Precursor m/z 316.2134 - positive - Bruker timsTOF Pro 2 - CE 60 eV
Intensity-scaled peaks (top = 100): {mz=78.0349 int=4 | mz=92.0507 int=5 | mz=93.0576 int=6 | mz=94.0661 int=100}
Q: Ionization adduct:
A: [M+H]+
Q: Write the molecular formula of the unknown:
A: C17H25N5O
Q: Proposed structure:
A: CN1C(=O)CCC(CNCc2ccn(C)c2)C1c1nccn1C
